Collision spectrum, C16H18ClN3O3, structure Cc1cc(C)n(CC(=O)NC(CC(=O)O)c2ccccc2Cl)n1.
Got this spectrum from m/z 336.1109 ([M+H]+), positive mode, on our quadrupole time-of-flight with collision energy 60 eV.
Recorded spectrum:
- s, >30%: 77.040 109.077 113.016 141.011
- m, 5-30%: 68.050 79.055 82.066 101.039 102.046 103.055 125.016 137.016
Collision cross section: 178.1
